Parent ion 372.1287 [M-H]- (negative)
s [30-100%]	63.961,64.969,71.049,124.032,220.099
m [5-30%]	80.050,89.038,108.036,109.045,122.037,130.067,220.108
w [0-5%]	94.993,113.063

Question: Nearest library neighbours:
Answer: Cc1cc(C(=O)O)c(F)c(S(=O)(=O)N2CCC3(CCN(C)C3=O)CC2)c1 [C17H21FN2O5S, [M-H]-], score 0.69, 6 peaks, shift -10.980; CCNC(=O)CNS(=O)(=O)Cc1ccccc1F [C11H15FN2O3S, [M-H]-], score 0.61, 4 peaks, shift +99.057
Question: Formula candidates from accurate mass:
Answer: C17H24FNO5S (+0.1 ppm), C20H21ClFN3O (+0.7 ppm), C10H24N5O8P (-0.7 ppm); 88 CHNOPSFCl formulas within 10 ppm
Question: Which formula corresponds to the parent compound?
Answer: C17H24FNO5S
Question: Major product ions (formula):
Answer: 109.045 C7H6F-, 108.036 C7H5F-, 89.038 C7H5-, 80.050 C5H6N-, 71.049 C4H7O-, 64.969 HO2S-, 63.961 O2S-
Question: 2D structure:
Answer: Cc1cc(C(=O)O)c(F)c(S(=O)(=O)N2CCC(OCC(C)C)CC2)c1
Question: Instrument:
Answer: Bruker timsTOF Pro 2
Question: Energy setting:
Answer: 60 eV
Question: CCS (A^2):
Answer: 207.2
